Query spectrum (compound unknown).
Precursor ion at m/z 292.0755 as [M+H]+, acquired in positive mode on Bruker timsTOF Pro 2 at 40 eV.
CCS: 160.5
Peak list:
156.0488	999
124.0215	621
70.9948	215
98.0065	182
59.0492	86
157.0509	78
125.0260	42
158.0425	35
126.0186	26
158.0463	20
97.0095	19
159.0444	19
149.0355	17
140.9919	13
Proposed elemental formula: C13H13N3O3S. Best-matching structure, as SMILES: COC(C)c1nc(Cn2c(=O)oc3cccnc32)cs1.
